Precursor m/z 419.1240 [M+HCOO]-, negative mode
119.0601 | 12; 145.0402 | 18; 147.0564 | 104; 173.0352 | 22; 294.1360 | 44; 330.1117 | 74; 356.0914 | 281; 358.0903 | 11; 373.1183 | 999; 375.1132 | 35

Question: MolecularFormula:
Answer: C17H19ClN6O2
Question: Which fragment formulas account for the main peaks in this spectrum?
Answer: 373.1183 C17H18ClN6O2-; 356.0914 C17H15ClN5O2-; 330.1117 C16H17ClN5O-; 294.1360 C16H16N5O-; 147.0564 C8H7N2O-
Question: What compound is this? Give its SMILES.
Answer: NC(=O)Nc1cccc(CNC(=O)c2nc(N3CCCC3)ncc2Cl)c1
Question: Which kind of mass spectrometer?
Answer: Bruker timsTOF Pro 2
Question: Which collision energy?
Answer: stepped 20/40/60 eV
Question: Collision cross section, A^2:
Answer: 207.3
